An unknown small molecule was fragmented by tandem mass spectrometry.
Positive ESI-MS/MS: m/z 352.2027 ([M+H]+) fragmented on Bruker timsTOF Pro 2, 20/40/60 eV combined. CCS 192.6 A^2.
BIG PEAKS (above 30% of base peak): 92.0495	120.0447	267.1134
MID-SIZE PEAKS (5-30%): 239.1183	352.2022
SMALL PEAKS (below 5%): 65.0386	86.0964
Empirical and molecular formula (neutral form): C21H25N3O2. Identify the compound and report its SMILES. Cc1ccc(N(CC(=O)N2CCCCC2)C(=O)c2ccc(C)nc2)cc1.
